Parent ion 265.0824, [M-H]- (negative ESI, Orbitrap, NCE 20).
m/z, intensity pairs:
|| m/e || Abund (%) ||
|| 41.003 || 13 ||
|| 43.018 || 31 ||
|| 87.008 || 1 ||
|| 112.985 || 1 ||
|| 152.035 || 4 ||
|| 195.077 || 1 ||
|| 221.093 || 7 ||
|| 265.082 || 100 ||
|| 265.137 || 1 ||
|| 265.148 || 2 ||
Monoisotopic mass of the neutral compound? 266.0903. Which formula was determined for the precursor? C12H13N2O5-. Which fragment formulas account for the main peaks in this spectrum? 221.093 C11H13N2O3-, 43.018 C2H3O-, 41.003 C2HO-. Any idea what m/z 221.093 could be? C11H13N2O3-. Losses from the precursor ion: CO2 (carbon dioxide) to 221.093. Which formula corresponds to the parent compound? C12H14N2O5. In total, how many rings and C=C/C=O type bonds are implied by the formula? 7. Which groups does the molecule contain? carboxylic acid; amide; methoxy; pyridine; morpholine. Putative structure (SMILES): COc1ccc(C(=O)N2CCOC(C(=O)O)C2)cn1.
